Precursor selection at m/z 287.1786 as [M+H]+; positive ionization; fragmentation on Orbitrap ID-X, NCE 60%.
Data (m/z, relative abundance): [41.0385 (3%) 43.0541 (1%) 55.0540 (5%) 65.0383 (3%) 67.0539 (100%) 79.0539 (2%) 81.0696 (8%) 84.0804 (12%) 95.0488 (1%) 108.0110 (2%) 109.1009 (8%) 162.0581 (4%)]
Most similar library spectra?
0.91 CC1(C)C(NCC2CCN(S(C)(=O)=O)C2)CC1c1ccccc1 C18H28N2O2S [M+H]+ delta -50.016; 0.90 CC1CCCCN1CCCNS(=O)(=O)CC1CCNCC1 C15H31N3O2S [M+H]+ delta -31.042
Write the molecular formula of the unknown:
C14H26N2O2S
Identify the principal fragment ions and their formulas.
84.0804 C5H10N+, 81.0696 C6H9+, 67.0539 C5H7+
Identify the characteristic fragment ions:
84.0804 = tetrahydropyridinium (piperidine type)
Total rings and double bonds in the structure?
3
Functional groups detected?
secondary amine; sulfonamide; piperidine
Please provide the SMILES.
CS(=O)(=O)N1CCCC(NC2CCC23CCCC3)C1
